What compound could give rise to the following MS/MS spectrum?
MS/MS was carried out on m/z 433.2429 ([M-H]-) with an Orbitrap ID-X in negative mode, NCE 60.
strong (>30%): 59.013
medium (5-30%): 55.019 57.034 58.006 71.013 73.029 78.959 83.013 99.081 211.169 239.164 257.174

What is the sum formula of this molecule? C21H38O9. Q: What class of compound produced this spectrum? Fatty acyl glycosides. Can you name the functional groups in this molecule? carboxylic acid, ketone, alcohol, methoxy, glycoside. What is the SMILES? COCC1OC(OC(CCCCCC(C)=O)CCCCCC(=O)O)C(O)C(O)C1O.
